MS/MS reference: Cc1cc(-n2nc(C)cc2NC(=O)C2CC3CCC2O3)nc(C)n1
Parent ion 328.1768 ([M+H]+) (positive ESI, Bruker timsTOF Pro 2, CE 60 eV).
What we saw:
strong (>30%): 77.0393 79.0549 82.0530 122.0719 123.0800 136.0880 146.0719 163.0985 204.1251 230.1043
medium (5-30%): 134.0721
